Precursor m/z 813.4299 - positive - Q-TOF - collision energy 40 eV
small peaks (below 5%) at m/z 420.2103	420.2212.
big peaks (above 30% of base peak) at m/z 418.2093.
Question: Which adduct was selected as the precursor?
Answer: [2M+Na]+
Question: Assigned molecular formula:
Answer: C23H29N3O3
